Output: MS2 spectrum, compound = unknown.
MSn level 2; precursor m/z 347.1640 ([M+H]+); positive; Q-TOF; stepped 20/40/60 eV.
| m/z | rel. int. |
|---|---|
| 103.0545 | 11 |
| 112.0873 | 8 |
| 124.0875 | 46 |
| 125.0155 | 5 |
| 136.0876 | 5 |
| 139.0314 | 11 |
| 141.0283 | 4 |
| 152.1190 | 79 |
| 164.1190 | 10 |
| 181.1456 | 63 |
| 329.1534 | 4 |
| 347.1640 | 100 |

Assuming [M+H]+, what neutral mass results? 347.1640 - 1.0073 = 346.1567 Da.
Accurate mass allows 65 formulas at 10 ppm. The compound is C18H23ClN4O (+2.0 ppm, 9 rings plus double bonds).
Fragment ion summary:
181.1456 C9H17N4+, loss of C9H7ClO
164.1190 C9H14N3+, loss of C9H10ClNO
152.1190 C8H14N3+, loss of C10H10ClNO
139.0314 C8H8Cl+, loss of C10H16N4O
136.0876 C7H10N3+, loss of C11H14ClNO
125.0155 C7H6Cl+, loss of C11H18N4O; chlorobenzyl
124.0875 C6H10N3+, loss of C12H14ClNO
112.0873 C5H10N3+, loss of C13H14ClNO
103.0545 C8H7+, loss of C10H17ClN4O
Structural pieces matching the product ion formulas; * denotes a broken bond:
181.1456 *N1CCCC(c2nncn2CC)C1
164.1190 *CCCC(C*)c1nncn1CC
139.0314 *CCc1cccc(Cl)c1
125.0155 *Cc1cccc(Cl)c1
The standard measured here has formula C18H23ClN4O and structure CCn1cnnc1C1CCCN(C(=O)CCc2cccc(Cl)c2)C1.
